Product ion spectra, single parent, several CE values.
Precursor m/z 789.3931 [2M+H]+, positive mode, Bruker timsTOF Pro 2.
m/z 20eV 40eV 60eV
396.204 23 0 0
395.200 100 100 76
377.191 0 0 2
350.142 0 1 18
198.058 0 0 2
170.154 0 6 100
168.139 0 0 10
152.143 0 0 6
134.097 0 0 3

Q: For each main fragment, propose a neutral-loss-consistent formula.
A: 350.142 C18H24NO4S+, 170.154 C10H20NO+
Q: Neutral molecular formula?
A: C20H30N2O4S
Q: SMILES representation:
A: c1cc(CC(=O)N2CCC(C3CCCOC3)CC2)ccc1S(=O)(=O)NCC
